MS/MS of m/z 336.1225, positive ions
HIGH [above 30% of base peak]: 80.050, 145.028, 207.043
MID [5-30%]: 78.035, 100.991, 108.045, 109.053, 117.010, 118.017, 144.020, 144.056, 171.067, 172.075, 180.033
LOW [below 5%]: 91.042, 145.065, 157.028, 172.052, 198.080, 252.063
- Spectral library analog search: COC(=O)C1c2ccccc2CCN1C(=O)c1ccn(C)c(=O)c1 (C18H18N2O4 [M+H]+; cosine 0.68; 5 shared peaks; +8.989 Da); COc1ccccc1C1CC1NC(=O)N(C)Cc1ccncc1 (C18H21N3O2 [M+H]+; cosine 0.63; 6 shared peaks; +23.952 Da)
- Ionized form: [M+H]+
- Provide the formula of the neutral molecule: C15H18ClN5O2
- Determine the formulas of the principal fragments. 207.043 C9H8ClN4+, 172.075 C11H10NO+, 145.065 C10H9O+, 145.028 C9H5O2+, 108.045 C6H6NO+, 91.042 C6H5N+, 80.050 C5H6N+, 78.035 C5H4N+
- Resolved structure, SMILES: Nc1ncnc(NCc2ccnc(OC3CCOCC3)c2)c1Cl
- What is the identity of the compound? 5-chloro-N4-{[2-(oxan-4-yloxy)pyridin-4-yl]methyl}pyrimidine-4,6-diamine
- Instrument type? Bruker timsTOF Pro 2
- Which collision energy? 60 eV
- Collision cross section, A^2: 192.1
